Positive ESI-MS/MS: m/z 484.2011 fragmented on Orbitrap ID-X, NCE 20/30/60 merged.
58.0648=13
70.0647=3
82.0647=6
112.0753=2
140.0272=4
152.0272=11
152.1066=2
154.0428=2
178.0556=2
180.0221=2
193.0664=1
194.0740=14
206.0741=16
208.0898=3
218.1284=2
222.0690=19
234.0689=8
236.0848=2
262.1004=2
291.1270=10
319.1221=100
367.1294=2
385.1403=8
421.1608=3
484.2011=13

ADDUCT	[M+H]+
FORMULA	C24H29N5O4S
PRECURSOR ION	C24H30N5O4S+
CLASS	Benzoic acids and derivatives
GROUPS	ester, amide, thioether, benzene ring, piperidine, pyrimidine
SMILES	CCOC(=O)c1ccc(NC(=O)CSc2cc(N3CCC(C(=O)NC4CC4)CC3)ncn2)cc1
NAME	ETHYL 4-[2-({6-[4-(CYCLOPROPYLCARBAMOYL)PIPERIDIN-1-YL]PYRIMIDIN-4-YL}SULFANYL)ACETAMIDO]BENZOATE
